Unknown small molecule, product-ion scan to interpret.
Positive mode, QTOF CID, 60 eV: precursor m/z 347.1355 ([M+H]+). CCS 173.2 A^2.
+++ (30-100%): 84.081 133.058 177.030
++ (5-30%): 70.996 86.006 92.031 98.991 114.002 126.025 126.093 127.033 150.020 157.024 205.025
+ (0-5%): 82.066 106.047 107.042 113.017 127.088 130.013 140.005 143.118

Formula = C14H20F2N4O2S
Smiles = C(Nc1nc(CC(=O)N2CCCC(NC(C)=O)C2)cs1)C(F)F
